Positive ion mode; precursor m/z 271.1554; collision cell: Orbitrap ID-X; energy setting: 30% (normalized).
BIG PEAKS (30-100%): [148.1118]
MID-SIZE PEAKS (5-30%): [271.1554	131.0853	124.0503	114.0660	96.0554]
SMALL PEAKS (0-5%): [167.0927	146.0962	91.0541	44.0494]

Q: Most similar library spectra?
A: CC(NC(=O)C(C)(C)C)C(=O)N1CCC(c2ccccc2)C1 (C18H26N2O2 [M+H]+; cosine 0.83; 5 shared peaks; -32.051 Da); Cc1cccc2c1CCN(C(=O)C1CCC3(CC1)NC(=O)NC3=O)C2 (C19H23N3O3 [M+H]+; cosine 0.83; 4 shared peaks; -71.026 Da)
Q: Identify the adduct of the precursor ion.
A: [M+H]+
Q: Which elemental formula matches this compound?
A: C15H18N4O
Q: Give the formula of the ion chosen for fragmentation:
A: C15H19N4O+
Q: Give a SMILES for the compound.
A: Cc1nc(CC(=O)N2Cc3ccccc3CC2C)n[nH]1
